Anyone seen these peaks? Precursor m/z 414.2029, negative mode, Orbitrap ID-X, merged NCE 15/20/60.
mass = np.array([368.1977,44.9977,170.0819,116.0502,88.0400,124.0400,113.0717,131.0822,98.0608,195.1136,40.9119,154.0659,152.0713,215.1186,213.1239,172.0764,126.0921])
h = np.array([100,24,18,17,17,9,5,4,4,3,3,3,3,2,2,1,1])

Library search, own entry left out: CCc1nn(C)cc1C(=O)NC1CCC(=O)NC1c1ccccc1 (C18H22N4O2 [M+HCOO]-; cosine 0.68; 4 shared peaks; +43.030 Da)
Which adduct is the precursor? [M+HCOO]-
So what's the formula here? C21H27N3O3
Give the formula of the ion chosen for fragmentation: C22H28N3O5-
Which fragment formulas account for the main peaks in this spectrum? 368.1977 C21H26N3O3-, 170.0819 C8H12NO3-, 131.0822 C5H11N2O2-, 124.0400 C6H6NO2-, 116.0502 C8H6N-, 113.0717 C5H9N2O-, 98.0608 C5H8NO-, 88.0400 C3H6NO2-
Notes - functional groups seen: amide, benzene ring, indole, morpholine
Inferred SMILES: CC(NC(=O)C1CCC1)C(=O)N1CCOCC1Cc1c[nH]c2ccccc12
